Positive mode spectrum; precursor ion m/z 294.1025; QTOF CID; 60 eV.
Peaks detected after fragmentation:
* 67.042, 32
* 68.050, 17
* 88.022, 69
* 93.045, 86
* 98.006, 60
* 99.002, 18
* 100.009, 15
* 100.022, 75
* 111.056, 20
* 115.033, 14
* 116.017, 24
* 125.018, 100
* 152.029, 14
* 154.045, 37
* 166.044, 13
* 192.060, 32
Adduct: [M+H]+
Neutral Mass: 293.0946
Formula: C12H15N5O2S
Smiles: Cc1noc(C2CC(O)CN2c2nc(C3CC3)ns2)n1
